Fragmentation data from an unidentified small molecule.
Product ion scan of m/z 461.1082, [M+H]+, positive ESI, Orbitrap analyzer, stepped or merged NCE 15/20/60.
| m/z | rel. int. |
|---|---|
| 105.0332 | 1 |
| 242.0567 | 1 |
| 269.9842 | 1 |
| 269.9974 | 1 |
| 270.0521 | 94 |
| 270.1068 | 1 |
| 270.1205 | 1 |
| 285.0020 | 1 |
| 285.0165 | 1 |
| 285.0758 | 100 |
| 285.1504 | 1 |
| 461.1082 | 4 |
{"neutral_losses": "C6H8O6 (an anhydro-hexuronic acid) to 285.0758", "formula": "C22H20O11", "smiles": "c1ccccc1-c1cc(=O)c2c(O)cc(OC3OC(C(=O)O)C(O)C(O)C3O)c(OC)c2o1", "name": "Wogonoside", "main_family": "Lamiaceae"}
